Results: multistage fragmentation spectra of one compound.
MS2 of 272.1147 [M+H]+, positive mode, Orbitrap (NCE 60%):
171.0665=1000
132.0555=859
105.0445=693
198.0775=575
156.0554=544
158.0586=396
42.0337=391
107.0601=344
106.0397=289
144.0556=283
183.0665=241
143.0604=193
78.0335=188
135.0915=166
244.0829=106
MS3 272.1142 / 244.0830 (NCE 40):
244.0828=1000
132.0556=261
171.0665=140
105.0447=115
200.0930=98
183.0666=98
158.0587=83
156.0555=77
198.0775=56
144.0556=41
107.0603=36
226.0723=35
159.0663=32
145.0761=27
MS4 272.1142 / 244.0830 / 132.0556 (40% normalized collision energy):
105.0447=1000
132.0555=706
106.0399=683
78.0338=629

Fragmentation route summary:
C13H14N5O2+, minus C2H4 gives C11H10N5O2+
Q: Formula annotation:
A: C13H13N5O2
Q: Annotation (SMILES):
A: CCn1ncc(-c2ccnc3cc(C(=O)O)nn23)c1C
